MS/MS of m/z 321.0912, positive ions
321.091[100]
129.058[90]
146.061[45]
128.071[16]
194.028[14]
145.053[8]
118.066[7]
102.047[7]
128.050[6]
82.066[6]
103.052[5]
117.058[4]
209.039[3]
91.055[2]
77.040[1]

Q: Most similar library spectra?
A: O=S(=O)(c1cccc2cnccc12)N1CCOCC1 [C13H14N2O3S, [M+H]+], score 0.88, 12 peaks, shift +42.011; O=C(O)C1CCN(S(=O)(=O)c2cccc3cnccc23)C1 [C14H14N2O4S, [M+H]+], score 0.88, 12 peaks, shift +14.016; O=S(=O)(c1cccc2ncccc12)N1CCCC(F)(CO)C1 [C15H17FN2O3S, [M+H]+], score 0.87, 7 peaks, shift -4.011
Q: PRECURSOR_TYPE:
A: [M+H]+
Q: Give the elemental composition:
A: C15H16N2O4S
Q: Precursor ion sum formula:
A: C15H17N2O4S+
Q: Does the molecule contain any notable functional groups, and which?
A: carboxylic acid; sulfonamide; benzene ring; pyridine; pyrrolidine
Q: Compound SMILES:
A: S(=O)(=O)(c1cccc2cnccc12)N1C(C)CCC1C(=O)O
Q: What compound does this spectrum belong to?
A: rac-(2R,5R)-1-(isoquinoline-5-sulfonyl)-5-methylpyrrolidine-2-carboxylic acid
Q: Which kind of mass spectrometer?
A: Bruker timsTOF Pro 2
Q: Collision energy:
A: stepped 20/40/60 eV
Q: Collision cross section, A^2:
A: 170.2
